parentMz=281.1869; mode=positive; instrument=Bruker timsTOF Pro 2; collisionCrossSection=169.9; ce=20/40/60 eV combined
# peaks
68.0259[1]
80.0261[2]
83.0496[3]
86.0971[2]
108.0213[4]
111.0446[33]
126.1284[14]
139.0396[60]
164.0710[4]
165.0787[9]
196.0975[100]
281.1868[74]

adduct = [M+H]+
neutral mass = 280.1787
precursor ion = C15H25N2O3+
fragments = 196.0975 C10H14NO3+, 165.0787 C9H11NO2+, 164.0710 C9H10NO2+, 139.0396 C7H7O3+, 126.1284 C8H16N+, 111.0446 C6H7O2+, 108.0213 C6H4O2+
neutral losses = C5H11N (piperidine) to 196.0975
formula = C15H24N2O3
rdbe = 5
groups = amide, methoxy, tertiary amine, piperidine, furan
smiles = O=C(NC(C)CN1CCCCC1)c1ccc(COC)o1
